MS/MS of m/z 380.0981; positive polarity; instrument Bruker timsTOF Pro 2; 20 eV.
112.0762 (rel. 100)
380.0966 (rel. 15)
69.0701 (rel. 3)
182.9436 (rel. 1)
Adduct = [M+H]+
Formula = C17H22BrN3O2
Groups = amide, urea, benzene ring, piperidine, piperazine, aryl bromide
Smiles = C1CCN(C(=O)N2CCN(C(=O)c3cccc(Br)c3)CC2)CC1
